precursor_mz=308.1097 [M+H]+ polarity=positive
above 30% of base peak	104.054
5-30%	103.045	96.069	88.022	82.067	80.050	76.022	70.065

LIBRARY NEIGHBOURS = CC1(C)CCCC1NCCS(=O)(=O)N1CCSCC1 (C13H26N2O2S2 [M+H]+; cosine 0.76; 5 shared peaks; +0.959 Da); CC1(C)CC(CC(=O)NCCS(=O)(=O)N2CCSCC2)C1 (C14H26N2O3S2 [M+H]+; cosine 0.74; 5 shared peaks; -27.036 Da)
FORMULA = C11H21N3O3S2
SMILES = C=C(C)CNC(=O)NCCS(=O)(=O)N1CCSCC1
NAME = 3-(2-methylprop-2-en-1-yl)-1-[2-(thiomorpholine-4-sulfonyl)ethyl]urea
INSTRUMENT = Bruker timsTOF Pro 2
COLLISION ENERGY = 60 eV
CCS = 247.5
